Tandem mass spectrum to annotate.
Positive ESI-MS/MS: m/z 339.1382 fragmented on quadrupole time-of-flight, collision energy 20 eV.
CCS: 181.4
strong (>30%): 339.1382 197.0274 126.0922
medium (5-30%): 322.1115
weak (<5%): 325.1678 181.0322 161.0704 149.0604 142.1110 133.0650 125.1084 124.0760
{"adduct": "[M+H]+", "formula": "C16H22N2O4S", "smiles": "CC1(C)NC(=O)CCC1NS(=O)(=O)c1ccc2c(c1)CCCO2"}
